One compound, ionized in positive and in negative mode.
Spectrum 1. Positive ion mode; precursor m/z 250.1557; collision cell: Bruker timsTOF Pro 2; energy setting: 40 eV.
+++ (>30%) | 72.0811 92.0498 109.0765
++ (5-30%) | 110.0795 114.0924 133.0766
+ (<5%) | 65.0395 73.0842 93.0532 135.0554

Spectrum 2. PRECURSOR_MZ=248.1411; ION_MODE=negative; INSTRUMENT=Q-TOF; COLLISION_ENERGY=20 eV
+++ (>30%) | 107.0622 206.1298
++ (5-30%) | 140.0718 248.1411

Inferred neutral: 249.1484 from 250.1557 as [M+H]+; 249.1484 from 248.1411 as [M-H]-
Based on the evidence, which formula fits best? C13H19N3O2
What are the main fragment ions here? from the [M-H]- precursor, 206.1298 C11H16N3O-, 140.0718 C7H10NO2-, 107.0622 C6H7N2-
SMILES: CC(=O)NC(C(=O)Nc1cccc(C)n1)C(C)C
